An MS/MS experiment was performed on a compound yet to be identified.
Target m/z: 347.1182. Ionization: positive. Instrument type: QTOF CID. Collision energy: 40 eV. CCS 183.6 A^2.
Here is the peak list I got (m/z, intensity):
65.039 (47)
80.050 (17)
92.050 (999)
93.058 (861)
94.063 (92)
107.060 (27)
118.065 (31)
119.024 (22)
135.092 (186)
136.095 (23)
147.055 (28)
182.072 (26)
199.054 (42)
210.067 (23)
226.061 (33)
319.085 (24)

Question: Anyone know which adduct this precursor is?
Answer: [M+H]+
Question: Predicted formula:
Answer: C16H18N4O3S
Question: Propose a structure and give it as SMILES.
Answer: CCc1noc2ncc(S(=O)(=O)N(CC)Cc3ccccn3)cc12
